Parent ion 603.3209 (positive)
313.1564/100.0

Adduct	[2M+Na]+
Neutral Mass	290.1664
Formula	C13H26N2O3S
Precursor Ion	C26H52N4NaO6S2+
Instrument	Bruker timsTOF Pro 2
Collision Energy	40 eV
Ccs	238.3
